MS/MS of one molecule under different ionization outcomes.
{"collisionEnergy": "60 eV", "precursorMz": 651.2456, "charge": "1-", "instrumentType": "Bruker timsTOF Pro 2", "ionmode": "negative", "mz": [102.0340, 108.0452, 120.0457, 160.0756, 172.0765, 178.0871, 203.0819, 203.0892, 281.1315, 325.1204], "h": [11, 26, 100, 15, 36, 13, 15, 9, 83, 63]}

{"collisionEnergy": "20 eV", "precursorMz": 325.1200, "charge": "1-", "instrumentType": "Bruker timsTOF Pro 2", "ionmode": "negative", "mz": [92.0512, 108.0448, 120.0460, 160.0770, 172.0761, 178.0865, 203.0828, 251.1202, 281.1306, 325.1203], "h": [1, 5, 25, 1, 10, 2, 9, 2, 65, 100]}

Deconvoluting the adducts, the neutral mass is 326.1264 from 651.2456 as [2M-H]-; 326.1273 from 325.1200 as [M-H]-.
From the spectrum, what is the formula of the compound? C18H18N2O4. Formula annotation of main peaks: from the [M-H]- precursor, 281.1306 C17H17N2O2-, 203.0828 C11H11N2O2-, 172.0761 C11H10NO-, 120.0460 C7H6NO-, 108.0448 C6H6NO-. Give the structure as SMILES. O=C(O)c1cccc(C(=O)NC2CCCOC2c2ccncc2)c1.
